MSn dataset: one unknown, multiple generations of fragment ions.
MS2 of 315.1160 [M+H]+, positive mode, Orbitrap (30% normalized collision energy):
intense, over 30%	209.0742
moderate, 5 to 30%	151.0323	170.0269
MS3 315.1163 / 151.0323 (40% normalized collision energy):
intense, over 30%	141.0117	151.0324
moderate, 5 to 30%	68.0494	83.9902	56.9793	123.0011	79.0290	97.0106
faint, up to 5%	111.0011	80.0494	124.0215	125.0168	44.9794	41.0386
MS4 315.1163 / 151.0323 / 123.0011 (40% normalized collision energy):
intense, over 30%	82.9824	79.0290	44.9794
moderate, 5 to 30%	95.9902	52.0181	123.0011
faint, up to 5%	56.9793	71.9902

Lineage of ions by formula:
C17H19N2O2S+, minus C10H12O2 gives C7H7N2S+, minus C2H4 gives C5H3N2S+
FORMULA	C17H18N2O2S
SMILES	CC1COc2ccccc2CN1C(=O)c1csc(C2CC2)n1
NAME	4-(2-cyclopropyl-1,3-thiazole-4-carbonyl)-3-methyl-2,3,4,5-tetrahydro-1,4-benzoxazepine
